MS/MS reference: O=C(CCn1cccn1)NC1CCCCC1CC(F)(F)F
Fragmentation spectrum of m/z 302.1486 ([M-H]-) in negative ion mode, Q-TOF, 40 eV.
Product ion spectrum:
# Product m/z, INTENSITY, Ion
67.0300, 100, C3H3N2-
92.0465, 3, 
92.0495, 6, C6H6N-
138.0640, 3, 
138.0721, 13, C8H9FN-
140.0881, 48, C8H11FN-
190.0175, 4, 
190.0970, 5, C10H12N3O-
